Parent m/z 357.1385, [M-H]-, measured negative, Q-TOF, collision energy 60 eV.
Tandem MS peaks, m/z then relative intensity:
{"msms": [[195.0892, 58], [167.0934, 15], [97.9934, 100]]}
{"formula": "C18H22N4O2S", "groups": "amide; lactam; tertiary amine; benzene ring; piperazine; thiazole", "smiles": "Cc1cccc(Cc2cnc(NC(=O)CN3CCN(C)C(=O)C3)s2)c1"}
